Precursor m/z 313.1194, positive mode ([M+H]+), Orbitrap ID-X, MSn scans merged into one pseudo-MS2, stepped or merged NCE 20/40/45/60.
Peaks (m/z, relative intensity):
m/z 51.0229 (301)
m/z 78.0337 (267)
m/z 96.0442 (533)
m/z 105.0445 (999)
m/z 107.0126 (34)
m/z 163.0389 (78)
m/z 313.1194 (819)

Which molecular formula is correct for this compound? C18H12N6. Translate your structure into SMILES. c1ccc(-c2nc(-c3ccccn3)nc(-c3ccccn3)n2)nc1.
